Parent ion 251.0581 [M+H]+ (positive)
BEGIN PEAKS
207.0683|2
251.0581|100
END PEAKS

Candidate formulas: C12H11ClN2O2 (-0.3 ppm), C9H14O6S (-1.1 ppm), C7H8F2N4O4 (-2.2 ppm), C10H7FN4O3 (+2.4 ppm), C7H11ClF4N2O (+4.9 ppm); 15 CHNOPSFCl formulas within 5 ppm. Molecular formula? C12H11ClN2O2. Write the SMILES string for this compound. CCc1c(C(=O)O)cnn1-c1ccc(Cl)cc1. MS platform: Orbitrap ID-X. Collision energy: 15% (normalized).
